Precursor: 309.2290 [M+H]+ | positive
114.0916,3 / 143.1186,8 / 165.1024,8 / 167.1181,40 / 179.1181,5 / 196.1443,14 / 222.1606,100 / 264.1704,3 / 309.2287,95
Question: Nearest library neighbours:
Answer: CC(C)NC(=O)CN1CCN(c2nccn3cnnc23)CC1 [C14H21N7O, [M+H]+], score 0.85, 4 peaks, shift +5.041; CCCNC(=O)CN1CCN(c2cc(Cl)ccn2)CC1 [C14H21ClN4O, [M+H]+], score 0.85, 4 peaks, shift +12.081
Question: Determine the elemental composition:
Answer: C16H28N4O2
Question: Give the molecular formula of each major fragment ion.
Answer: 222.1606 C12H20N3O+, 196.1443 C10H18N3O+, 167.1181 C9H15N2O+, 165.1024 C9H13N2O+, 143.1186 C7H15N2O+
Question: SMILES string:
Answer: CCn1ccnc1C1OCCC1CNC(C)CC(=O)N(C)C
Question: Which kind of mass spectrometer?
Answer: Bruker timsTOF Pro 2
Question: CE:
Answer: 20 eV
Question: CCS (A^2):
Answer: 176.5
